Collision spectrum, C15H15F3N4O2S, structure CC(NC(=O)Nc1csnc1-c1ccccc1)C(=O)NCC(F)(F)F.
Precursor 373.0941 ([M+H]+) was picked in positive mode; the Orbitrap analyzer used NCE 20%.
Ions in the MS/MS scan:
44.050 41 C2H6N+, 171.074 100 C5H10F3N2O+, 177.048 19 C9H9N2S+, 197.053 3 C6H8F3N2O2+, 203.027 92 C10H7N2OS+, 246.069 41 C12H12N3OS+, 274.065 12 C13H12N3O2S+, 373.093 5 C15H16F3N4O2S+
